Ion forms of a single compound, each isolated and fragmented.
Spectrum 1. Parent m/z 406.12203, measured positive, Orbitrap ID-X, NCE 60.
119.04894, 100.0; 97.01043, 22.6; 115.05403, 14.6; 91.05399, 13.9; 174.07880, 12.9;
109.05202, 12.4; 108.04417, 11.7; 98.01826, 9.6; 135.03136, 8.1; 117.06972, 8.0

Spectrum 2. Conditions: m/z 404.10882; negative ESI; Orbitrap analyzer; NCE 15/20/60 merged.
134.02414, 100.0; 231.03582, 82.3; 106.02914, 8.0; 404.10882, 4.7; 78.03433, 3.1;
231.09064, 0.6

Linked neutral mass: 405.1148 from 406.12203 as [M+H]+, 405.1161 from 404.10882 as [M-H]-
So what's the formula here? C22H19N3O3S. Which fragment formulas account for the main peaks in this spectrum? from the [M+H]+ precursor, 174.07880 C10H10N2O+, 119.04894 C8H7O+, 109.05202 C6H7NO+, 97.01043 C5H5S+, 91.05399 C7H7+. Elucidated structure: Cc1ccccc1-c1nnc(COc2ccc(NC(=O)Cc3cccs3)cc2)o1. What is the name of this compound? N-(4-{[5-(2-METHYLPHENYL)-1,3,4-OXADIAZOL-2-YL]METHOXY}PHENYL)-2-(THIOPHEN-2-YL)ACETAMIDE.
